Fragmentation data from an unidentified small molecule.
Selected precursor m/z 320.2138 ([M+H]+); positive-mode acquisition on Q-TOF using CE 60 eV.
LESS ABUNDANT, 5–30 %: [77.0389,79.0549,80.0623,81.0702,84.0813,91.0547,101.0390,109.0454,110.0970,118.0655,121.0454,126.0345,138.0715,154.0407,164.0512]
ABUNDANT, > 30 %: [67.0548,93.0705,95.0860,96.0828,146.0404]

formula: C18H26FN3O
smiles: CN(C)C(CNC(=O)N1CCCC12CCC2)c1ccc(F)cc1
